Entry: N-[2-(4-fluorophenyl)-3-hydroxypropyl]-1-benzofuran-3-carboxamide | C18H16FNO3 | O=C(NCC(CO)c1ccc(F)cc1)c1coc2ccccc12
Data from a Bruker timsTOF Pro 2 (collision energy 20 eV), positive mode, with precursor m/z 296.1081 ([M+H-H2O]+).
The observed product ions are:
Abundant (over 30%): 135.0612	145.0295	296.1076
